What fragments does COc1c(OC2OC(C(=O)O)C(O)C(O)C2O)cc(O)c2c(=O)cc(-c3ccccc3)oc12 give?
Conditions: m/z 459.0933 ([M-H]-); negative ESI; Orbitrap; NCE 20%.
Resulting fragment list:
+++, >30%	283.0602 [C16H11O5-] 113.0240 [C5H5O3-]
++, 5-30%	175.0243 [C6H7O6-] 85.0290 [C4H5O2-] 59.0133 [C2H3O2-]
+, <5%	268.0364 [C15H8O5-] 103.0031 [C3H3O4-] 99.0086 [C4H3O3-] 95.0136 [C5H3O2-]
